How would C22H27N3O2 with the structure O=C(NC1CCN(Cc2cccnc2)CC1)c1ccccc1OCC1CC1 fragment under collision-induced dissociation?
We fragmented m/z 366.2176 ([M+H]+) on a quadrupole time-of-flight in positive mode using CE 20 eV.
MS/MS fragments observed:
STRONG (> 30 %): m/z 366.2182
MEDIUM (5–30 %): m/z 82.0660 148.1128 175.0761 175.1236 312.1713
WEAK (≤ 5 %): m/z 94.0657 147.0810 173.1079 192.1025 192.1501
